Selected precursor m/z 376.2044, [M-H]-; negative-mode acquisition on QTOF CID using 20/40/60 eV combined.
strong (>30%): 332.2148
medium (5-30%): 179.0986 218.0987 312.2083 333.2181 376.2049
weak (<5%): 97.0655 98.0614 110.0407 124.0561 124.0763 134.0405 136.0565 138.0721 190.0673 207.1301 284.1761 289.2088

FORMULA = C20H28FN3O3
FRAGMENTS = 332.2148 C19H27FN3O-; 312.2083 C19H26N3O-; 218.0987 C13H13FNO-; 179.0986 C10H12FN2-; 136.0565 C8H7FN-; 124.0763 C7H10NO-
SMILES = CCN1CCN(c2ccc(F)cc2C(C)NC(=O)C2(C(=O)O)CCC2)CC1
